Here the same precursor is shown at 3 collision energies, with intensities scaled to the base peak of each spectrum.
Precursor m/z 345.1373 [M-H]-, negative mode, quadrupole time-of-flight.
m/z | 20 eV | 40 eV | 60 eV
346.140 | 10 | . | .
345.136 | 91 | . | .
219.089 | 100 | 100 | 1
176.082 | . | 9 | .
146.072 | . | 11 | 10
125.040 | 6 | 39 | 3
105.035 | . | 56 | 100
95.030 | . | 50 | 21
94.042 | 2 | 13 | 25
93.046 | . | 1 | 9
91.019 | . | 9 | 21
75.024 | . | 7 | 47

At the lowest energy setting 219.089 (C10H11N4O2-) is the base peak; at the highest, 105.035 (C7H5O-) is.
Fragments: 219.089 C10H11N4O2-, 146.072 C8H8N3-, 105.035 C7H5O-, 95.030 C6H4F-, 94.042 C4H4N3-, 91.019 C6H3O-, 75.024 C6H3-
Formula: C17H19FN4O3
Smiles: c1nccc(NC2COCCC2NC(=O)c2cccc(OC)c2F)n1
